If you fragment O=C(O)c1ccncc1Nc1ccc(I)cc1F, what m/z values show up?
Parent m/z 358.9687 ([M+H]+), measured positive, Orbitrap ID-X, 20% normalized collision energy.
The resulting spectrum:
Mass|rel. int.|Ion
188.0744|2.0|C11H9FN2+
214.0538|12.9|C12H7FN2O+
314.9791|4.0|C11H9FIN2+
358.9684|100.0|C12H9FIN2O2+
